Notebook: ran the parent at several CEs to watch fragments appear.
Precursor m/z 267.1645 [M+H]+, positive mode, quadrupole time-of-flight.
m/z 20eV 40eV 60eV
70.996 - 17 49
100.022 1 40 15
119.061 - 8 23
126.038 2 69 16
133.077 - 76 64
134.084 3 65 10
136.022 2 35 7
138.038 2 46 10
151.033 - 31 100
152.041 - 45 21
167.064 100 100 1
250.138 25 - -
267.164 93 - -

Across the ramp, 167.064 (C8H11N2S+) is the base peak at the low end and 151.033 (C7H7N2S+) at the high end.
FRAGMENTS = 250.138 C13H20N3S+, 167.064 C8H11N2S+, 152.041 C7H8N2S+, 151.033 C7H7N2S+, 138.038 C7H8NS+, 136.022 C7H6NS+, 100.022 C4H6NS+
FORMULA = C13H22N4S
SMILES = CN(c1nc(CN2CCC(N)CC2)cs1)C1CC1
